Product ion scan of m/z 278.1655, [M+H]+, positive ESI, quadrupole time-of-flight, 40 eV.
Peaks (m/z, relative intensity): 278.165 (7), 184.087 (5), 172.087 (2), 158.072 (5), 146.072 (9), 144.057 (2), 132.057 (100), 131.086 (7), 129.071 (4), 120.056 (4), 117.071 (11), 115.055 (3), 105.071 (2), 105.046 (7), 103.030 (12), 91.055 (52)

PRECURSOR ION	C18H20N3+
FRAGMENTS	132.057 C7H6N3+, 103.030 C6H3N2+, 91.055 C7H7+
DIAGNOSTIC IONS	91.055 = benzyl/tropylium
FORMULA	C18H19N3
GROUPS	nitrile; benzene ring; pyridine; piperidine
SMILES	N#Cc1ccc(N2CCC(Cc3ccccc3)CC2)nc1
